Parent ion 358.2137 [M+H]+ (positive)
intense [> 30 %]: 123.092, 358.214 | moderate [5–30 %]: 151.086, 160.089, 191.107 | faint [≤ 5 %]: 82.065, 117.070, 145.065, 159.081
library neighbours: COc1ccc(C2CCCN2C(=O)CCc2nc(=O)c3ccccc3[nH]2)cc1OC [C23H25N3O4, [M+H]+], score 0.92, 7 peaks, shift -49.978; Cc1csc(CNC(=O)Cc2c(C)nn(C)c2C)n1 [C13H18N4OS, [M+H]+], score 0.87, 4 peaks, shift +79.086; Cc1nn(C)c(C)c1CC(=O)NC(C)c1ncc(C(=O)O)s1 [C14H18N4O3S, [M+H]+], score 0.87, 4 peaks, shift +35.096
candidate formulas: C13H27N9OS (+1.4 ppm), C20H27N3O3 (+3.3 ppm), C17H28F5NO (-7.5 ppm); 40 CHNOPSFCl formulas within 10 ppm
formula: C20H27N3O3
fragments: 191.107 C12H15O2+; 160.089 C9H10N3+; 151.086 C8H11N2O+; 145.065 C10H9O+; 123.092 C7H11N2+; 117.070 C9H9+; 82.065 C5H8N+
name: 1-[2-(3,4-dimethoxyphenyl)pyrrolidin-1-yl]-2-(1,3,5-trimethyl-1H-pyrazol-4-yl)ethan-1-one
smiles: COc1ccc(C2CCCN2C(=O)Cc2c(C)nn(C)c2C)cc1OC
instrument: Bruker timsTOF Pro 2
collision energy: 20/40/60 eV combined
ccs: 187.1
